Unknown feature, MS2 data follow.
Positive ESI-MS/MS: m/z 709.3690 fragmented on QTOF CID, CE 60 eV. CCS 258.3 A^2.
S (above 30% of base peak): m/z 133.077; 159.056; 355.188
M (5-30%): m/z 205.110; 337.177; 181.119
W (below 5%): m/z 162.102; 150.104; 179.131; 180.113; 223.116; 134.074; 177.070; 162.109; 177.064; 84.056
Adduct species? [2M+H]+
Neutral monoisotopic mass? 354.1804
Parent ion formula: C36H45N12O4+
Determine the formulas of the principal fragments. 355.188 C18H23N6O2+, 337.177 C18H21N6O+, 205.110 C10H13N4O+, 159.056 C9H7N2O+, 133.077 C8H9N2+
m/z 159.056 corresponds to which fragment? C9H7N2O+
Elemental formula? C18H22N6O2
What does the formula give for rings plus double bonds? 11
Detected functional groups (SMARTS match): amide, alcohol, pyridine, imidazole
Inferred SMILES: Cc1ccc2ncc(C(=O)NCC3CC(c4nncn4C)CC3O)n2c1
